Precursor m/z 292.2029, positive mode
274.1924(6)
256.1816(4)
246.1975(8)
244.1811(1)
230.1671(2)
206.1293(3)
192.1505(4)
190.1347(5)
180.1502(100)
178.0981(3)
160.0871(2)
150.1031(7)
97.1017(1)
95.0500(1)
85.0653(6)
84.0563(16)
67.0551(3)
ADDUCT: [M+H]+
FORMULA: C16H25N3O2
FRAGMENTS: 246.1975 C15H24N3+, 180.1502 C10H18N3+, 84.0563 C3H6N3+
SMILES: O=C(Nc1cc(C2CCCCCC2)[nH]n1)C1CCOCC1
NAME: N-(5-cycloheptyl-1H-pyrazol-3-yl)oxane-4-carboxamide
INSTRUMENT: Bruker timsTOF Pro 2
COLLISION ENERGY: 40 eV
CCS: 180.4
